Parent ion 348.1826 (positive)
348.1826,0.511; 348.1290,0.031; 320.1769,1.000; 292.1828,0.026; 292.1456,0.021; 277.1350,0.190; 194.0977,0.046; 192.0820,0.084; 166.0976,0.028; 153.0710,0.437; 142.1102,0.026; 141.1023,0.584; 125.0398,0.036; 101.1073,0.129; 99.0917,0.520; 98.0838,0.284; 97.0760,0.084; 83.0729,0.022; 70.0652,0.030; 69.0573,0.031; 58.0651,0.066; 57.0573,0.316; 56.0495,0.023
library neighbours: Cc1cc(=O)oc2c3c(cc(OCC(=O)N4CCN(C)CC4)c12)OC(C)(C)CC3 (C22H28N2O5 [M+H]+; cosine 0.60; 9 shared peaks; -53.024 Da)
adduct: [M+H]+
formula: C17H22FN5O2
fragments: 141.1023 C7H13N2O+, 125.0398 C7H6FO+, 101.1073 C5H13N2+, 99.0917 C5H11N2+, 98.0838 C5H10N2+, 97.0760 C5H9N2+, 58.0651 C3H8N+, 57.0573 C3H7N+
smiles: CCOc1ccc(-c2cn(CC(=O)N3CCN(C)CC3)nn2)cc1F
instrument: Orbitrap ID-X
collision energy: 15% (normalized)
